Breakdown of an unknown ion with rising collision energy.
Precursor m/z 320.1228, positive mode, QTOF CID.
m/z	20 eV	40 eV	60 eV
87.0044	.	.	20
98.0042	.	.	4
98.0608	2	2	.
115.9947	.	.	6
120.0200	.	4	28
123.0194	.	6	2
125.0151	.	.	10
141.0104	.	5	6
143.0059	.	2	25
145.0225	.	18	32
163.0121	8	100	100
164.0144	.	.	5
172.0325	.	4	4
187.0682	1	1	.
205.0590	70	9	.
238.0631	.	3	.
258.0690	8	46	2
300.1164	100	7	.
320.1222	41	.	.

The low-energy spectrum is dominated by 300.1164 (C13H16F2N3O3+), the high-energy spectrum by 163.0121 (C5H2F3N2O+).
What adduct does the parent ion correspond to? [M+H]+
Determine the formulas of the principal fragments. 300.1164 C13H16F2N3O3+; 258.0690 C10H10F2N3O3+; 205.0590 C8H8F3N2O+; 163.0121 C5H2F3N2O+
What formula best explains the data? C13H16F3N3O3
Molecular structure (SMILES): CC(C)n1ncc(C(=O)N2CCC(C(=O)O)C2)c1C(F)(F)F
